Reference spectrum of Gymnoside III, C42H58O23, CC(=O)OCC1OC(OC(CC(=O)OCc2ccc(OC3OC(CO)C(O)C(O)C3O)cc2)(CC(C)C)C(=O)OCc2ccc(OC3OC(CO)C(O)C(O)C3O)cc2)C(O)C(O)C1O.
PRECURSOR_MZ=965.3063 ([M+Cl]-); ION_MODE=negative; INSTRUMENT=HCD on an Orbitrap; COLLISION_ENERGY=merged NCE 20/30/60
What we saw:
59.013 ... 14, 101.024 ... 20, 123.045 ... 17, 127.076 ... 42, 153.055 ... 100, 161.045 ... 21, 171.065 ... 20, 439.161 ... 73, 661.233 ... 13
